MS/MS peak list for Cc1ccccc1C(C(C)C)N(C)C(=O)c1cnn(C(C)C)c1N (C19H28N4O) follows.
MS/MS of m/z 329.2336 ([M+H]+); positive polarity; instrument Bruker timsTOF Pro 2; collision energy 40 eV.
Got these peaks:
FAINT, below 5% at m/z 147.1174 [C11H15+].
MODERATE, 5-30% at m/z 119.0860 [C9H11+], 141.0777 [C5H9N4O+].
INTENSE, above 30% of base peak at m/z 105.0706 [C8H9+], 110.0354 [C4H4N3O+].
